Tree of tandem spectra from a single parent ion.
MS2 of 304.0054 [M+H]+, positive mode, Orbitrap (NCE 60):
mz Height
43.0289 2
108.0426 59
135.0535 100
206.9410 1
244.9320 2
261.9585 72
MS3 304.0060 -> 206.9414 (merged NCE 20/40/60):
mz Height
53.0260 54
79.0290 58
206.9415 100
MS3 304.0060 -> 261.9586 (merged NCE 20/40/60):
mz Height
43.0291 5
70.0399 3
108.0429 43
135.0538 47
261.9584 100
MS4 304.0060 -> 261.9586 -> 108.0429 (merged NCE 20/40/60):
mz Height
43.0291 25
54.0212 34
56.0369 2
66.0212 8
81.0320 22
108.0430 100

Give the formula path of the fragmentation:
C8H11IN5+ -(C3H6)-> C5H5IN5+
1. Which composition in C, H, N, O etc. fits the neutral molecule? C8H10IN5
2. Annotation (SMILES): CC(C)n1nc(I)c2c(N)ncnc21
3. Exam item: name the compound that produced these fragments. 3-iodo-1-isopropyl-1H-pyrazolo[3,4-d]pyrimidin-4-amine
